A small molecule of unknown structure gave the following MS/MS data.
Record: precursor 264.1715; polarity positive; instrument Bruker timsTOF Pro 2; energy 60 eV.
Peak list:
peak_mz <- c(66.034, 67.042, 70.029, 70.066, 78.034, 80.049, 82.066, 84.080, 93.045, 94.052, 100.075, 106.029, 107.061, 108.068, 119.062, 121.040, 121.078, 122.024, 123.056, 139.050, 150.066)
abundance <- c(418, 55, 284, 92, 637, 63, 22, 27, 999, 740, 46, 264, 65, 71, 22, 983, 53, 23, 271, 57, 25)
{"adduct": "[M+H]+", "neutral_mass": "263.1634", "formula": "C14H21N3O2", "rdbe": "6", "smiles": "CC(C)Nc1ccc(C(=O)N2CCCC2CO)cn1"}
